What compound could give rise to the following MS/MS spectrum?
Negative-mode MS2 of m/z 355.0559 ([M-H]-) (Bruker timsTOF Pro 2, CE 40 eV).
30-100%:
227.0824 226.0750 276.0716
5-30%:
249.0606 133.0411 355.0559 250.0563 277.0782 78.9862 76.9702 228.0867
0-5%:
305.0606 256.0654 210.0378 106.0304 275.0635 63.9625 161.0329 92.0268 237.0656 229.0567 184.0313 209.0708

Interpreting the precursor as [M-H]- gives M = 355.0559 + 1.0073, i.e. 356.0632 Da.
Formula: C15H14F2N2O4S, -3.0 ppm, RDBE 9 (one of 142 candidates at 10 ppm).
Fragment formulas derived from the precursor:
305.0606 C14H13N2O4S-, loss of CF2
276.0716 C14H10F2N2O2-, loss of CH3O2S
227.0824 C13H11N2O2-, loss of C2H2F2O2S
226.0750 C13H10N2O2-, loss of C2H3F2O2S
133.0411 C7H5N2O-, loss of C8H8F2O3S
78.9862 CH3O2S-, loss of C14H10F2N2O2
76.9702 CHO2S-, loss of C14H12F2N2O2
Cleavage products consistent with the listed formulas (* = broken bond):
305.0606 *Oc1cccc(C(=O)Nc2ccc(NS(C)(=O)=O)cc2)c1
276.0716 *Nc1ccc(NC(=O)c2cccc(OC(F)F)c2)cc1
227.0824 *Nc1ccc(NC(=O)c2cccc(O*)c2)cc1
226.0750 *Nc1ccc(NC(=O)c2cccc(O*)c2)cc1
Hence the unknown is CS(=O)(=O)Nc1ccc(NC(=O)c2cccc(OC(F)F)c2)cc1, corresponding to C15H14F2N2O4S.
